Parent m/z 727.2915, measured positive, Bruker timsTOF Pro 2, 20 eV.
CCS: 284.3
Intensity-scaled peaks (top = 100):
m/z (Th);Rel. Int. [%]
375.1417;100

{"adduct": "[2M+Na]+", "formula": "C17H19F3N4O"}
